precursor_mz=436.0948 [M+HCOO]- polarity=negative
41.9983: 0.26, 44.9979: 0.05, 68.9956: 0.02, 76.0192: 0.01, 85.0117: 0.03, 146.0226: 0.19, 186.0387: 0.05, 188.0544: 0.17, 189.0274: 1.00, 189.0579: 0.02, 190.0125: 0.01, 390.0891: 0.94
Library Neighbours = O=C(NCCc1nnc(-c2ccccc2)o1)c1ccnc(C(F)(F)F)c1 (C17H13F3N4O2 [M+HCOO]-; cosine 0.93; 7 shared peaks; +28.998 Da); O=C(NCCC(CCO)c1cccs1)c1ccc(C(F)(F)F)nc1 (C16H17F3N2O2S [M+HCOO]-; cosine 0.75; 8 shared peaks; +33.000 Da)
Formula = C19H16F3N3OS
Precursor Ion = C20H17F3N3O3S-
Diagnostic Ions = 41.9983 = cyanate
Smiles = c1(C(=O)NCCc2nc(-c3ccccc3)c(C)s2)ccc(C(F)(F)F)nc1
Instrument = Orbitrap ID-X
Collision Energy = stepped or merged NCE 15/20/60
